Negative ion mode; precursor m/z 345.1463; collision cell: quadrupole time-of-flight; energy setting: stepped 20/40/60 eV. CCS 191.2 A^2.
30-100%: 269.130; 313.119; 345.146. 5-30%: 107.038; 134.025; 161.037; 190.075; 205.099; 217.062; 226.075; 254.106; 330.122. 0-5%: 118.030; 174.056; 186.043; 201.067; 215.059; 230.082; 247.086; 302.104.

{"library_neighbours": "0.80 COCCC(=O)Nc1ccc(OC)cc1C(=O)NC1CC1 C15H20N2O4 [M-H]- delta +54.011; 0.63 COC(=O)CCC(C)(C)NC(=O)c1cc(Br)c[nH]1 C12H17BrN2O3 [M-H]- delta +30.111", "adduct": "[M-H]-", "neutral_mass": "346.1529", "candidate_formulas": "C18H22N2O5 (+2.0 ppm), C15H26ClF3O3 (+3.8 ppm), C18H25ClF2O2 (+7.1 ppm); 67 CHNOPSFCl formulas within 10 ppm", "formula": "C18H22N2O5", "fragments": "313.119 C17H17N2O4-, 269.130 C16H17N2O2-, 217.062 C11H9N2O3-, 205.099 C11H13N2O2-, 161.037 C8H5N2O2-", "groups": "ester; amide; methoxy; benzene ring", "smiles": "COC(=O)C1CC(C(=O)Nc2ccc(OC)cc2C(=O)NC2CC2)C1", "name": "methyl 3-{[2-(cyclopropylcarbamoyl)-4-methoxyphenyl]carbamoyl}cyclobutane-1-carboxylate"}
